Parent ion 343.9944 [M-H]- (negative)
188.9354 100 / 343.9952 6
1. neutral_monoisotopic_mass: 345.0012
2. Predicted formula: C13H13BrFNO4
3. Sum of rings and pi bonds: 7
4. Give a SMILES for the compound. c1cc(Br)cc(F)c1OCC(=O)NC1(C(=O)O)CCC1
5. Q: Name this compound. 1-[2-(4-bromo-2-fluorophenoxy)acetamido]cyclobutane-1-carboxylic acid
6. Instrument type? Bruker timsTOF Pro 2
7. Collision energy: 20 eV
8. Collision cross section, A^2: 170.9
